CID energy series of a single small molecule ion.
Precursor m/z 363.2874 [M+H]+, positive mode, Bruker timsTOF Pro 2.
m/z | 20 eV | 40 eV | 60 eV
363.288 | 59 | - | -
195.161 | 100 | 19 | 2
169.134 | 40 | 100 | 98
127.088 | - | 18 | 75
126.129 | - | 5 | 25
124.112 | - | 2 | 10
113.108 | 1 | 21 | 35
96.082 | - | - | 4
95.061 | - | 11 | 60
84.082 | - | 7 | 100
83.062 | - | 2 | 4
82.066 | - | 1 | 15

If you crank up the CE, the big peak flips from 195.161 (C10H19N4+) to 84.082 (C5H10N+).
Neutral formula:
C19H34N6O
Assigned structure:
CC(C)N1CCC(NC(=O)N2CCCN(Cc3nccn3C)CC2)CC1
